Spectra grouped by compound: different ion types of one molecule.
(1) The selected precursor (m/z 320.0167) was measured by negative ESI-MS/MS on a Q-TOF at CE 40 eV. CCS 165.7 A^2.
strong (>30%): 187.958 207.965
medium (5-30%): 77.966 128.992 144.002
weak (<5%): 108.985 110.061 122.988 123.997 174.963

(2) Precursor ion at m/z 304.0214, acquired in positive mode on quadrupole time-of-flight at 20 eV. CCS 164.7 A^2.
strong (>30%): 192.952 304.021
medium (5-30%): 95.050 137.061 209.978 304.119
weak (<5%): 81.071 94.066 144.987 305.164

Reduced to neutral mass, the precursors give 321.0240 from 320.0167 as [M-H]-; 321.0247 from 304.0214 as [M+H-H2O]+.
{"formula": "C12H13ClFNO4S", "fragments": "from the [M+H-H2O]+ precursor, 209.978 C9H5ClNOS+; 192.952 C6H3ClFO2S+", "smiles": "O=C(O)C1CCC(NS(=O)(=O)c2ccc(Cl)cc2F)C1", "name": "rac-(1R,3S)-3-(4-chloro-2-fluorobenzenesulfonamido)cyclopentane-1-carboxylic acid"}
